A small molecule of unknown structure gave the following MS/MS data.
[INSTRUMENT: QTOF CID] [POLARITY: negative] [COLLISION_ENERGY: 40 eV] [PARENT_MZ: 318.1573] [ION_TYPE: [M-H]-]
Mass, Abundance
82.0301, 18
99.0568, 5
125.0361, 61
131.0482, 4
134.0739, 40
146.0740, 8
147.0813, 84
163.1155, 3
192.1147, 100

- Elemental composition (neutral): C15H21N5O3
- Identify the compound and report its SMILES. c1cc(N2CCOCC2)nc(C)c1NC(=O)NC1(C(N)=O)CC1
